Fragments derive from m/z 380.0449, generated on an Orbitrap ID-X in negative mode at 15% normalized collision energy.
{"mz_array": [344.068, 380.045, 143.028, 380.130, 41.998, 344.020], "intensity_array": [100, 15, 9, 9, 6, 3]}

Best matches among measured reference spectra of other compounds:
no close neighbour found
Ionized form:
[M+Cl]-
Assigned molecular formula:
C14H14F3N3O2S
Key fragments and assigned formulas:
344.068 C14H13F3N3O2S-; 41.998 CNO-
Structure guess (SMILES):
CCCSc1nnc(CNC(=O)c2cccc(C(F)(F)F)c2)o1
